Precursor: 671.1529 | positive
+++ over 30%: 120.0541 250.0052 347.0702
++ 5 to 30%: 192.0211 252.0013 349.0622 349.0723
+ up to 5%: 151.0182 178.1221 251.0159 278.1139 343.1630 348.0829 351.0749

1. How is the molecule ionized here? [2M+Na]+
2. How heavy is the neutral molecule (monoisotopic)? 324.0812
3. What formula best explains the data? C14H17ClN4OS
4. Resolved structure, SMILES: Cc1cc(C)c(NC(=O)CSc2nnc(C)n2C)c(Cl)c1
5. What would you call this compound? N-(2-chloro-4,6-dimethylphenyl)-2-[(4,5-dimethyl-4H-1,2,4-triazol-3-yl)sulfanyl]acetamide
6. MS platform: Bruker timsTOF Pro 2
7. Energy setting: 60 eV
8. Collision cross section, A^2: 244.2
